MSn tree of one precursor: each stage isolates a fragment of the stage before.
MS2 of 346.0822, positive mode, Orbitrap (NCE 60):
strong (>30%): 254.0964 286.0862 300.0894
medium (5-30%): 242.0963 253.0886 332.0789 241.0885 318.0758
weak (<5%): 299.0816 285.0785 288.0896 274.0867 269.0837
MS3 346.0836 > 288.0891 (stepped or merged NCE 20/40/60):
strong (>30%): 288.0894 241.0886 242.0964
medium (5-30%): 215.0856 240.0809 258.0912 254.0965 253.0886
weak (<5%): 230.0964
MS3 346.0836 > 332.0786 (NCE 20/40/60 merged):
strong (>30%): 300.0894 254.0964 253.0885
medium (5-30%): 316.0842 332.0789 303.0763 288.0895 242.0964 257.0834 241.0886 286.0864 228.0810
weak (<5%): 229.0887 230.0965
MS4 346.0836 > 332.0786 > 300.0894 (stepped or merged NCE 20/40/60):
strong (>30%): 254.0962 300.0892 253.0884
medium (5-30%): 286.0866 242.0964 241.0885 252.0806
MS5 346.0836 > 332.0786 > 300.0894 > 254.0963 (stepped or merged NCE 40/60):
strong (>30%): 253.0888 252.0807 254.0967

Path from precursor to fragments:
C19H12N3O4+ -(N)-> C19H12N2O4+ -(O2)-> C19H12N2O2+ -(NO2)-> C19H12N+
Adduct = [M+H]+
Formula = C19H11N3O4
Smiles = c12ccc([N+](=O)[O-])cc1nc(-c1ccccc1)c1cc([N+](=O)[O-])ccc12
Name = 3,8-Dinitro-6-phenylphenanthridine
